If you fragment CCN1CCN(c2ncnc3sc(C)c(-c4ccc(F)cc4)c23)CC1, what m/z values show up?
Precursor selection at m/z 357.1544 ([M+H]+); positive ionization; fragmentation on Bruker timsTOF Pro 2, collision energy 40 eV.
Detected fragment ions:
> 30 % | 286.0807
5–30 % | 98.0988 109.0438 113.1068 217.0322 259.0699 286.0716 287.0758 287.0925 288.0732 288.0774 312.0945
